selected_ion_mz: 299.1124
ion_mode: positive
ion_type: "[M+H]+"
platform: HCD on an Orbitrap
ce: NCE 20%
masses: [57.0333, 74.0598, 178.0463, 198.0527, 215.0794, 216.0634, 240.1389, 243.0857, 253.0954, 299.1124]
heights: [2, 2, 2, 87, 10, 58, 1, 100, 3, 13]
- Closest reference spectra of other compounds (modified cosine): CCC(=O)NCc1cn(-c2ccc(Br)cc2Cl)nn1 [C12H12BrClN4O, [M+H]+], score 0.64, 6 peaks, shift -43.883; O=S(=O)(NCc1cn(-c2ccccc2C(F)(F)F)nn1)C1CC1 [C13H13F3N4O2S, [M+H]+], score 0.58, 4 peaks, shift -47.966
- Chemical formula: C13H13F3N4O
- Report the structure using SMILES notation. CCC(=O)NCc1cn(-c2cccc(C(F)(F)F)c2)nn1
- Name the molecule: N-({1-[3-(trifluoromethyl)phenyl]-1H-1,2,3-triazol-4-yl}methyl)propanamide
